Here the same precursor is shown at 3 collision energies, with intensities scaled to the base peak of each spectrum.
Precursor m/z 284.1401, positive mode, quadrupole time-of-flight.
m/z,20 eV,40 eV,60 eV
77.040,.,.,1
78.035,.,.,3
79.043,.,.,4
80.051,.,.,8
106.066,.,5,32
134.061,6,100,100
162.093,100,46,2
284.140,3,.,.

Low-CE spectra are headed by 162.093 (C10H12NO+); high-CE spectra are headed by 134.061 (C8H8NO+).
1. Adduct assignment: [M+H]+
2. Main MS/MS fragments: 162.093 C10H12NO+; 134.061 C8H8NO+; 106.066 C7H8N+
3. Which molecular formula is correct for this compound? C16H17N3O2
4. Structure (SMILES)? O=C(NC1CCCOC1c1ccncc1)c1ccccn1
